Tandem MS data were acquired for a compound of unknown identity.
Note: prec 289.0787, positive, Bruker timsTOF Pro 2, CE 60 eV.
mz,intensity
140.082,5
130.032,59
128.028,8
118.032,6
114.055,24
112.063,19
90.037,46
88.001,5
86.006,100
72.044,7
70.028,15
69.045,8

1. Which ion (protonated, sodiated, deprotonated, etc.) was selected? [M+H]+
2. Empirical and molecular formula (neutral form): C10H16N4O2S2
3. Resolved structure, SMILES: CN(C)C(=O)CSc1nnc(N2CCOCC2)s1
